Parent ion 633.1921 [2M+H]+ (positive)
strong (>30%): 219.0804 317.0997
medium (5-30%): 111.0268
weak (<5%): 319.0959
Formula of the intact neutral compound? C13H20N2O3S2. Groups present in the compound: sulfone; urea; thiophene. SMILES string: Cc1ccsc1CNC(=O)NCC1CCS(=O)(=O)CC1. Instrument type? Bruker timsTOF Pro 2. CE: 20 eV. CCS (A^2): 237.8.
